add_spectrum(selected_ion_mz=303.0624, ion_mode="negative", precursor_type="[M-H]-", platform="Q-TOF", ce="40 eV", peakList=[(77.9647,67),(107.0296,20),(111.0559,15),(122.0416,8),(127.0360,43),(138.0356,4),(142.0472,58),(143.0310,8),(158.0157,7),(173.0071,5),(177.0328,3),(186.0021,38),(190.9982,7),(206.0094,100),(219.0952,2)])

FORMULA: C12H14F2N2O3S
SMILES: Cc1cc(F)c(S(=O)(=O)NC2CC(=O)N(C)C2)cc1F
